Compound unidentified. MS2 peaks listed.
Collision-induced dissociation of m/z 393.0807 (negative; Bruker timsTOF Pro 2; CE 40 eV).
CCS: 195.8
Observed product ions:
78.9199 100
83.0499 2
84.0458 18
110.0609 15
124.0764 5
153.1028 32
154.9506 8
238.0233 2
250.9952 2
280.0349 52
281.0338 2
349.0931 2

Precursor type [M-H]-; M(neutral) = 393.0807 + 1.0073 = 394.0880 Da.
The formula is C18H23BrN2O3 (-3.1 ppm, RDBE 8).
Product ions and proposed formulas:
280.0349 C13H15BrNO-, loss of C5H7NO2
153.1028 C8H13N2O-, loss of C10H9BrO2
110.0609 C6H8NO-, loss of C12H14BrNO2
84.0458 C4H6NO-, loss of C14H16BrNO2
78.9199 Br-, loss of C18H22N2O3; bromide
The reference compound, CCC(c1ccc(Br)cc1)N1CCN(C(=O)C2(C(=O)O)CC2)CC1, has the formula C18H23BrN2O3.
